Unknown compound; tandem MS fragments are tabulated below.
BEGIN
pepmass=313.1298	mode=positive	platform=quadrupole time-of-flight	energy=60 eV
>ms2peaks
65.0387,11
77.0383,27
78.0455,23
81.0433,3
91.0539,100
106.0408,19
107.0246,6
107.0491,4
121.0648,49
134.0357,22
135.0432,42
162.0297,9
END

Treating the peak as [M+H]+ leaves a neutral of 313.1298 - 1.0073 = 312.1225 Da.
Formula: C16H16N4O3, +0.9 ppm, RDBE 11 (one of 41 candidates at 10 ppm).
Annotated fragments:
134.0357 C6H4N3O+, loss of C10H13NO2
121.0648 C8H9O+, loss of C8H8N4O2
91.0539 C7H7+, loss of C9H10N4O3; benzyl/tropylium
78.0455 C6H6+, loss of C10H11N4O3
77.0383 C6H5+, loss of C10H12N4O3; phenyl
Matched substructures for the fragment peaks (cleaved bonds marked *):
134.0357 *c1cnc2[nH]c(=O)[nH]c2c1
121.0648 *Cc1cccc(OC)c1
91.0539 *Cc1cccc(*)c1
78.0455 *c1cccc(*)c1
ID: COc1cccc(CN(C)C(=O)c2cnc3[nH]c(=O)[nH]c3c2)c1  FORMULA: C16H16N4O3
